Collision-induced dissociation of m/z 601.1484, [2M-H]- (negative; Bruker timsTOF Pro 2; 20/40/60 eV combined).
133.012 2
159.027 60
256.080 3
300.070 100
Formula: C16H15NO3S
Fragments: 300.070 C16H14NO3S-; 159.027 C10H7S-
Groups: carboxylic acid, amide, benzene ring, pyrrolidine, thiophene
Smiles: O=C(O)C1CCN(C(=O)c2sccc2-c2ccccc2)C1
